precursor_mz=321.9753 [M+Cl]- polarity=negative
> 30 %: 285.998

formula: C13H10BrN3
precursor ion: C13H10BrClN3-
rdbe: 10
smiles: N#Cc1ccc(NCc2cccc(Br)c2)cn1
instrument: Orbitrap ID-X
collision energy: NCE 20
